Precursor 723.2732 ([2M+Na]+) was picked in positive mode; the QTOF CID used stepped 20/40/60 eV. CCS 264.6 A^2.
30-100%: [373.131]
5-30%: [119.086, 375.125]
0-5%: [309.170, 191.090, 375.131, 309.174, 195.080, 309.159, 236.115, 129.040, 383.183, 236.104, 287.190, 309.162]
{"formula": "C16H22N4O3S", "smiles": "COC1CN(S(=O)(=O)Cc2ccc(C)c(C)c2)CC1c1c[nH]nn1"}
